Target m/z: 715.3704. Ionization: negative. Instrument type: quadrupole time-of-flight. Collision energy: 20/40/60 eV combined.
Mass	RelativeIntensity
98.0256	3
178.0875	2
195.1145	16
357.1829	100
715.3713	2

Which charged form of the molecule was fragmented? [2M-H]-. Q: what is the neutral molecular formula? C20H26N2O4. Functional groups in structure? carboxylic acid, amide, lactam, benzene ring. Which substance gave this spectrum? 2-benzyl-3-[(1-cyclopentyl-5-oxopyrrolidin-3-yl)formamido]propanoic acid. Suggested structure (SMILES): O=C(O)C(CNC(=O)C1CC(=O)N(C2CCCC2)C1)Cc1ccccc1.
